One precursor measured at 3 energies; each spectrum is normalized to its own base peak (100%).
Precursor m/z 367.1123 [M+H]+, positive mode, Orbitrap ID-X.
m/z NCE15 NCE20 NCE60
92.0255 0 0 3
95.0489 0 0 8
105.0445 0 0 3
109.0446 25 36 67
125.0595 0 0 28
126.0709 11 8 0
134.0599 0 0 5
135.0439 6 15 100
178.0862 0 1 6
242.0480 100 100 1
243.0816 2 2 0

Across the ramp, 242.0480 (C10H12NO4S+) is the base peak at the low end and 135.0439 (C8H7O2+) at the high end.
Formula: C17H19FN2O4S
Smiles: COc1cccc(C(=O)NCCS(=O)(=O)NCc2ccc(F)cc2)c1
